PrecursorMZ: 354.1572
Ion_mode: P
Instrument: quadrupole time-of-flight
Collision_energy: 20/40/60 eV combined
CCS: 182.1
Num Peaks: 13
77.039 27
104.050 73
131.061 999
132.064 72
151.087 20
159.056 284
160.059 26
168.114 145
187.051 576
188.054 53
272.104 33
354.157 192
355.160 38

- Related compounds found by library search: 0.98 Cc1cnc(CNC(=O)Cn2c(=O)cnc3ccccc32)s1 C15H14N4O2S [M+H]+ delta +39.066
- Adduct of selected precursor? [M+H]+
- Candidate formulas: C17H27Cl2F2N (+3.0 ppm), C18H19N5O3 (+3.2 ppm), C14H24FNO8 (+3.8 ppm), C9H22F3N5O6 (-6.5 ppm), C12H24FN5O4S (-9.6 ppm); 50 CHNOPSFCl formulas within 10 ppm
- Give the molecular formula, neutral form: C18H19N5O3
- Precursor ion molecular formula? C18H20N5O3+
- Exercise: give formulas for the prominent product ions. 187.051 C10H7N2O2+; 159.056 C9H7N2O+; 131.061 C8H7N2+
- Can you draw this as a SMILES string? O=c1cnc2ccccc2n1CC(=O)NC1CCOC1c1ccnn1C
